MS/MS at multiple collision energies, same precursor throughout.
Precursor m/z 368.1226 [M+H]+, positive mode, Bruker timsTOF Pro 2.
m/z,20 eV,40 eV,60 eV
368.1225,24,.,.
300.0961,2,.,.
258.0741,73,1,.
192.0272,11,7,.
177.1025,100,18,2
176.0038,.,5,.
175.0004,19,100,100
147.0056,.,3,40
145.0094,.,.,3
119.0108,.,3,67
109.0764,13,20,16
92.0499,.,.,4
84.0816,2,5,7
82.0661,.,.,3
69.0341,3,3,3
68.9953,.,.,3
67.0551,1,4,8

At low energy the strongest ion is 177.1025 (C10H13N2O+), but at high energy 175.0004 (C7H2F3O2+) outgrows it.
- Molecular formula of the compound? C17H16F3N3O3
- Title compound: N-[1-(5-cyclopropyl-1,2,4-oxadiazol-3-yl)cyclopentyl]-2,4,5-trifluoro-3-hydroxybenzamide
- Compound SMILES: O=C(NC1(c2noc(C3CC3)n2)CCCC1)c1cc(F)c(F)c(O)c1F
